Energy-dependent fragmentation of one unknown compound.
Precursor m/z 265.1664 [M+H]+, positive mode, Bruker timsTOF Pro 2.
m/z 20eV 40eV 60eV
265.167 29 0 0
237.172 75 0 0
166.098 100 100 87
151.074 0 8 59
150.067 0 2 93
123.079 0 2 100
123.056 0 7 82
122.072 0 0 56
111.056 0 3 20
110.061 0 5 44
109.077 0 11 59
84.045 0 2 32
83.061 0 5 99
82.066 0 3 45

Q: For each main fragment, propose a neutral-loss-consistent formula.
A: 237.172 C12H21N4O+, 166.098 C8H12N3O+, 150.067 C7H8N3O+, 123.056 C6H7N2O+, 122.072 C6H8N3+, 111.056 C5H7N2O+, 110.061 C6H8NO+, 109.077 C6H9N2+
Q: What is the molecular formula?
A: C13H20N4O2
Q: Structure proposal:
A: N1(c2nc(C)cc(OC)n2)CCNC(=O)C1CCC
